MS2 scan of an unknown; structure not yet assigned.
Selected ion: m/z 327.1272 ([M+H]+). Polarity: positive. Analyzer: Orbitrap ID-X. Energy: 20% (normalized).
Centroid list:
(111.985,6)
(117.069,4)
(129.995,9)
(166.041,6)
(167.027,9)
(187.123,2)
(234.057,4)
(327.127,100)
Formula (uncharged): C17H18N4OS. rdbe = 11. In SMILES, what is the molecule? O=C(c1cscn1)N1CC(n2c(C(C)C)nc3ccccc32)C1.
